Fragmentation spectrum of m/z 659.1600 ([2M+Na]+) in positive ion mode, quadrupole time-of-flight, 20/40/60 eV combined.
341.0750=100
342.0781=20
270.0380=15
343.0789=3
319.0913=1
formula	C15H14N2O6
fragments	341.0750 C15H14N2NaO6+
smiles	CC(NC(=O)c1ncoc1-c1ccc2c(c1)OCCO2)C(=O)O
